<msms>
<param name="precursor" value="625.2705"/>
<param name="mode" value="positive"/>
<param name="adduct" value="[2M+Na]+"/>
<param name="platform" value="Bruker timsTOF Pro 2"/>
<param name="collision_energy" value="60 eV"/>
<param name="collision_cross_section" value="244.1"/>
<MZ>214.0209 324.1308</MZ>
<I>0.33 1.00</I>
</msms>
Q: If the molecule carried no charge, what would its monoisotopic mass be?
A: 301.1402
Q: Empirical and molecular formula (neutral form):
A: C14H18F3N3O
